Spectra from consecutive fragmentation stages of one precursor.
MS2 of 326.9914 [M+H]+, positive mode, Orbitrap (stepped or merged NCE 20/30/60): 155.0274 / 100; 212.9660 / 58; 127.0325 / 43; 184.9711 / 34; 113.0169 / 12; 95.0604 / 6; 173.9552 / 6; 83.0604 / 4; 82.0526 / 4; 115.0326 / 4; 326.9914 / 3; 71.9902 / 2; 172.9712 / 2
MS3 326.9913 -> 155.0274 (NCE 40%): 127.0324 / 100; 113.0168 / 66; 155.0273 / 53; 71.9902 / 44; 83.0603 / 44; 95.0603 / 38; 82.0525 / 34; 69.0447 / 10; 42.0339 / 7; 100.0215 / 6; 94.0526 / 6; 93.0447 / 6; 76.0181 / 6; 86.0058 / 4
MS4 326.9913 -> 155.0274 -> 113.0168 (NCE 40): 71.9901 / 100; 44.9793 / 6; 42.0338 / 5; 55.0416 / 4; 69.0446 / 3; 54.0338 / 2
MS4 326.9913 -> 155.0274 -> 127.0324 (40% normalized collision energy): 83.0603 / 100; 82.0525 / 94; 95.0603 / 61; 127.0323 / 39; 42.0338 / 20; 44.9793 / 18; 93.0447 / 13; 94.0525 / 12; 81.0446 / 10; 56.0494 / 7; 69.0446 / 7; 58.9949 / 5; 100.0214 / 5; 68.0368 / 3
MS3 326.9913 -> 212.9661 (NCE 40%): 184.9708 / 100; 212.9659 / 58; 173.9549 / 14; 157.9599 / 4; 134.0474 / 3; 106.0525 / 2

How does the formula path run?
C11H12BrN4OS+ -(C5H5BrN2)-> C6H7N2OS+ -(C2H2O)-> C4H5N2S+
C11H12BrN4OS+ -(C5H5BrN2)-> C6H7N2OS+ -(CO)-> C5H7N2S+
C11H12BrN4OS+ -(C4H6N2S)-> C7H6BrN2O+
What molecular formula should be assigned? C11H11BrN4OS. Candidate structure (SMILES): Cn1ccnc1SCC(=O)Nc1ccc(Br)cn1.
